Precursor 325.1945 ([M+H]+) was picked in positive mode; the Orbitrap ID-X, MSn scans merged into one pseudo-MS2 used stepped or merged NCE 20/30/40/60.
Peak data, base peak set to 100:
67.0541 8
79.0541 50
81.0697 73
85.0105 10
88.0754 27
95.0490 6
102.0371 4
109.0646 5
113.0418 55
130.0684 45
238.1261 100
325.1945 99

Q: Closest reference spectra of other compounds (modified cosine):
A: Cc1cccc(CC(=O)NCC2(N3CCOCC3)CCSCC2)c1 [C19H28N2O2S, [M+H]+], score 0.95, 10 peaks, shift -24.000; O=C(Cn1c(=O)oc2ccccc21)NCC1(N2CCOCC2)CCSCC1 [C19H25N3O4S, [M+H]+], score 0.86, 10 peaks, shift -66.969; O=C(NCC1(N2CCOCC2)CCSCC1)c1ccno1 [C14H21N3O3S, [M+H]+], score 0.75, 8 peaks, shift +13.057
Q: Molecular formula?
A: C17H28N2O2S
Q: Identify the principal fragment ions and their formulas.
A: 238.1261 C13H20NOS+, 130.0684 C6H12NS+, 113.0418 C6H9S+, 88.0754 C4H10NO+, 85.0105 C4H5S+, 81.0697 C6H9+, 79.0541 C6H7+, 67.0541 C5H7+
Q: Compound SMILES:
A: O=C(NCC1(N2CCOCC2)CCSCC1)C1CC=CCC1
